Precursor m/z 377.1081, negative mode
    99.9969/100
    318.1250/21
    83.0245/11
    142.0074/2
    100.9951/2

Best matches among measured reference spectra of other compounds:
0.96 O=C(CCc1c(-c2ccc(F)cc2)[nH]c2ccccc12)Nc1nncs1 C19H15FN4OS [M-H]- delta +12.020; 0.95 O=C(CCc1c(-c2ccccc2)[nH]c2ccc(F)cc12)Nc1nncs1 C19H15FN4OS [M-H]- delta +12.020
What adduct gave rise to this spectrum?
[M-H]-
Give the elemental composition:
C20H18N4O2S
Give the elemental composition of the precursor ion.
C20H17N4O2S-
What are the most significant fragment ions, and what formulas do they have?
99.9969 C2H2N3S-
Report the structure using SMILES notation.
COc1ccc(-c2[nH]c3ccccc3c2CCC(=O)Nc2nncs2)cc1
Instrument:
Bruker timsTOF Pro 2
Which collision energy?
40 eV
CCS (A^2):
201.9
